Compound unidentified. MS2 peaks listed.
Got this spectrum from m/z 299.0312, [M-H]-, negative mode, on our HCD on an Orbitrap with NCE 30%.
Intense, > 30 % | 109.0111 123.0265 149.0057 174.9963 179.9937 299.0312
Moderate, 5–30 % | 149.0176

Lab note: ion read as [M-H]-, so M = 299.0312 + 1.0073 = 300.0385 Da.
Searched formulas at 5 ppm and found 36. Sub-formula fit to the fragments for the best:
C15H12N2OS2 -2.1 ppm, 100%
C9H11F3N2O4S -2.3 ppm, 100%
C7H11ClF2N6OS +4.4 ppm, 100%
Coverage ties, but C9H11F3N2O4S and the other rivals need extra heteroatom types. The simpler C15H12N2OS2 is right (-2.1 ppm; RDBE 11).
Diagnostic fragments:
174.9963 C8H3N2OS-, loss of C7H8S
149.0176 C7H5N2S-, loss of C8H6OS
149.0057 C8H5OS-, loss of C7H6N2S
123.0265 C7H7S-, loss of C8H4N2OS
109.0111 C6H5S-, loss of C9H6N2OS
The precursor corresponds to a C15H12N2OS2 species with structure O=C(CSc1ccccc1)Nc1ccc2scnc2c1.
